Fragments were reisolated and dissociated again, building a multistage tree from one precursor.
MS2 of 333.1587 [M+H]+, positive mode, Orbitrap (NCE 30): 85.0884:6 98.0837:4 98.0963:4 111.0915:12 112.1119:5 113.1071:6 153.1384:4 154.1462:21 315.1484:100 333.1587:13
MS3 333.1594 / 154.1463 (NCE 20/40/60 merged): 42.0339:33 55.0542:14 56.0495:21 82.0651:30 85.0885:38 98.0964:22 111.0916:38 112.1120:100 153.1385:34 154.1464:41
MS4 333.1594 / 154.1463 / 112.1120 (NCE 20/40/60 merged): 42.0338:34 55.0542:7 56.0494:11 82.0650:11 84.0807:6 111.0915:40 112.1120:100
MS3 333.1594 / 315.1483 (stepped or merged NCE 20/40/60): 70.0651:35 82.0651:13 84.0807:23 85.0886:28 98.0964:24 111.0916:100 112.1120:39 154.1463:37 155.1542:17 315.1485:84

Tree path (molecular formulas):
C13H25N4O4S+, minus C4H7N2O4S gives C9H18N2+, minus C2H4N gives C7H14N+
C13H25N4O4S+, minus H2O gives C13H23N4O3S+
{"formula": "C13H24N4O4S", "smiles": "Cc1onc(N)c1S(=O)(=O)N1CCN(CC(C)(C)O)C(C)C1"}
